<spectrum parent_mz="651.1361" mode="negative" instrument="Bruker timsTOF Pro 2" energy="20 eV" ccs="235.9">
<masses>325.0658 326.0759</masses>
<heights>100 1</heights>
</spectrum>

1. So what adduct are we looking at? [2M-H]-
2. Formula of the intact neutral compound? C17H14N2O3S
